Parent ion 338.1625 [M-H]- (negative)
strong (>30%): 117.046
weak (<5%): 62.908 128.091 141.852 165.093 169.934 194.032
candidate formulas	C18H21N5O2 (+0.7 ppm), C10H22F5N5O2 (+1.2 ppm), C15H25ClF3N3 (+2.6 ppm); 32 CHNOPSFCl formulas within 10 ppm
formula	C18H21N5O2
smiles	C1COC(c2ccnn2C)C(CNC(=O)c2cc3cccnc3[nH]2)C1
instrument	Bruker timsTOF Pro 2
collision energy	40 eV
ccs	205.5
